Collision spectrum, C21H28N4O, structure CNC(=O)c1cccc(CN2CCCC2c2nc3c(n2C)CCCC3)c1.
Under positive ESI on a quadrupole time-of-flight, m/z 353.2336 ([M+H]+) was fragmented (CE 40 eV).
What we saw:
Abundant [>30%]: m/z 148.0762 [C9H10NO+] 217.1342 [C13H17N2O+] 137.1077 [C8H13N2+]
Less abundant [5-30%]: m/z 177.1392 [C11H17N2+] 119.0495 [C8H7O+] 189.1393 [C12H17N2+]
Low abundance [<5%]: m/z 163.1233 [C10H15N2+]
CCS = 179.4
